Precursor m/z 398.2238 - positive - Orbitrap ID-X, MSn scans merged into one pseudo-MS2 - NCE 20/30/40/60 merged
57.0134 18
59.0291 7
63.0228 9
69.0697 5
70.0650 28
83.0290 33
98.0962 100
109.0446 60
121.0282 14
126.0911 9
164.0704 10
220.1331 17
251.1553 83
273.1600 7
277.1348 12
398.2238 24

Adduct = [M+H]+
Formula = C23H28FN3O2
Smiles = C(NC(=O)C1(C)CCCN(C(=O)NCCc2ccccc2)C1)c1ccc(F)cc1
Name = N3-[(4-FLUOROPHENYL)METHYL]-3-METHYL-N1-(2-PHENYLETHYL)PIPERIDINE-1,3-DICARBOXAMIDE
